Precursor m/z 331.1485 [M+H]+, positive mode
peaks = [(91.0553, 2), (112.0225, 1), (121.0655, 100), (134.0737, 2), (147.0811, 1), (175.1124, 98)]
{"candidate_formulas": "C18H22N2O2S (+3.1 ppm), C13H22F4N2OS (+7.0 ppm), C11H19FN8OS (+7.8 ppm); 58 CHNOPSFCl formulas within 10 ppm", "formula": "C18H22N2O2S", "smiles": "COc1ccc(C2(C(=O)NCc3nc(C)cs3)CCCC2)cc1", "name": "1-(4-methoxyphenyl)-N-[(4-methyl-1,3-thiazol-2-yl)methyl]cyclopentane-1-carboxamide", "instrument": "Bruker timsTOF Pro 2", "collision_energy": "40 eV", "ccs": "181.5"}
